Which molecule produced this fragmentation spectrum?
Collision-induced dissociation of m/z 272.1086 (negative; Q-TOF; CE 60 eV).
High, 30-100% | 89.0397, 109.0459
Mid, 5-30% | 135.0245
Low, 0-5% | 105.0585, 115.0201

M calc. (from [M-H]-): 272.1086 + 1.0073 = 273.1159 Da
Of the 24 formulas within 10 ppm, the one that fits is C16H16FNO2 (-2.3 ppm, RDBE 9).
Peak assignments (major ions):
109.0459 C7H6F-, loss of C9H9NO2
105.0585 C7H7N-, loss of C9H8FO2
89.0397 C7H5-, loss of C9H10FNO2
Structural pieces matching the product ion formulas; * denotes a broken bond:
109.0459 *Cc1cccc(F)c1
105.0585 *Cc1cccc(N*)c1
Name: 2-(3-fluorophenyl)-N-[3-(methoxymethyl)phenyl]acetamide; Formula: C16H16FNO2; SMILES: COCc1cccc(NC(=O)Cc2cccc(F)c2)c1
